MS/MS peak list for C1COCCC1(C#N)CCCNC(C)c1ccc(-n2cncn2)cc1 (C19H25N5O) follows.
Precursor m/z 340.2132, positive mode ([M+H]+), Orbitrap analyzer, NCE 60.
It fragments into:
n,MZ,height,assignment
1,91.0538,562,C7H7+
2,103.0538,72,C8H7+
3,115.0538,55,C9H7+
4,117.0569,267,C8H7N+
5,117.0694,123,C9H9+
6,118.0647,825,C8H8N+
7,128.0491,59,
8,130.0647,100,C9H8N+
9,145.0756,586,
10,146.0596,50,
11,157.0630,205,C9H7N3+
12,172.0865,999,C10H10N3+
